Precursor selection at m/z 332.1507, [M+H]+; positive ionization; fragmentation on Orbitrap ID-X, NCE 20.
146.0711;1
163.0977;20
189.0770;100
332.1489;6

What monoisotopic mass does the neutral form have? 331.1433. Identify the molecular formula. C19H17N5O. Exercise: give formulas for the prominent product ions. 189.0770 C9H9N4O+; 163.0977 C8H11N4+. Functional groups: urea, benzene ring, pyridine. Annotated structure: O=C(NCCc1nnc2ccccn12)Nc1cccc2ccccc12.
